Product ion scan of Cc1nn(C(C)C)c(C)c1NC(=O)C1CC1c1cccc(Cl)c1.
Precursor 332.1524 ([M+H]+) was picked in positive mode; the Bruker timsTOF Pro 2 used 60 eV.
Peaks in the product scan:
mz | 95.061 | 110.072 | 115.055 | 116.063 | 125.016 | 126.047 | 143.050 | 144.058 | 149.016 | 151.032 | 161.016
Relative intensity | 14 | 3 | 47 | 46 | 4 | 3 | 4 | 100 | 2 | 5 | 10
Collision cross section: 192.5
